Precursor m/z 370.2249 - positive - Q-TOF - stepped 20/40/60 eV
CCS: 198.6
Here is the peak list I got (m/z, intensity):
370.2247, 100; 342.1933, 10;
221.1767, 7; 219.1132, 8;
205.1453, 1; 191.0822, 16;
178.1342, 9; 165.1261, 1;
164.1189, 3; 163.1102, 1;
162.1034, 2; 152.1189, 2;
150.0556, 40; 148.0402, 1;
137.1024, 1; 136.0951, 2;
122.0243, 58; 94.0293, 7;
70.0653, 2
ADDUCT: [M+H]+
NEUTRAL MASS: 369.2165
FRAGMENTS: 191.0822 C10H11N2O2+; 150.0556 C8H8NO2+; 122.0243 C6H4NO2+
FORMULA: C20H27N5O2
GROUPS: amide; aniline nitrogen; pyridine; piperazine; pyrimidine
SMILES: CCOc1ccc(C(=O)N2CCN(c3cc(C)nc(C(C)C)n3)CC2)cn1
NAME: 4-[4-(6-ethoxypyridine-3-carbonyl)piperazin-1-yl]-6-methyl-2-(propan-2-yl)pyrimidine
